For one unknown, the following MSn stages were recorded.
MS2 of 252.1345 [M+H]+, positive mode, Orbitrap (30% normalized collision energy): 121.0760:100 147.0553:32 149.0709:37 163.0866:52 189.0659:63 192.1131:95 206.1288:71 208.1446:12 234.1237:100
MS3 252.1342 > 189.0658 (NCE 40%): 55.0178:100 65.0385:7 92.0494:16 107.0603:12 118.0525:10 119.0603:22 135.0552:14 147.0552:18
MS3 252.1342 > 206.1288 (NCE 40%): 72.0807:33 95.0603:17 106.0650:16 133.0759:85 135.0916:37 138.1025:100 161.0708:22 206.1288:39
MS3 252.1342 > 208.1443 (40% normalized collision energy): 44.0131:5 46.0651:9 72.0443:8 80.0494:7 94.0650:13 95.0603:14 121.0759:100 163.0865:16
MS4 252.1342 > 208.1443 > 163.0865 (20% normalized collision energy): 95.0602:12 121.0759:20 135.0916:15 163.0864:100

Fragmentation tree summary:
C12H18N3O3+ -(C2H9NO)-> C10H9N2O2+
C12H18N3O3+ -(CH2O2)-> C11H16N3O+
C12H18N3O3+ -(CO2)-> C11H18N3O+ -(C2H7N)-> C9H11N2O+
1. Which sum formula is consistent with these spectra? C12H17N3O3
2. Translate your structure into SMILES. OC(=O)C1CCC(=O)N(CC)C1c1cnn(C)c1
